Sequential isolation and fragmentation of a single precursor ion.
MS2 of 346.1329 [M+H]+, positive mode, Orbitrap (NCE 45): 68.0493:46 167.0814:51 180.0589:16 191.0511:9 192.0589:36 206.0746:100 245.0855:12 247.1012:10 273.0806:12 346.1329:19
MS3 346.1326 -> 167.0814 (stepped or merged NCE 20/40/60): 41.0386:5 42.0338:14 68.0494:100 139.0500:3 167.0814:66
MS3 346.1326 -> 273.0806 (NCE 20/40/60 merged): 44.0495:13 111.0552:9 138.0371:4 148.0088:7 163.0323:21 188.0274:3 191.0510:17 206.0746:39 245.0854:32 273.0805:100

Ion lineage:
C16H20N5O2S+ -(C8H9N3S)-> C8H11N2O2+
C16H20N5O2S+ -(C3H7NO)-> C13H13N4OS+
formula: C16H19N5O2S
smiles: s1c(CC)cc2c(N3CCN4C(=O)N(CC)C(=O)C4C3)ncnc12
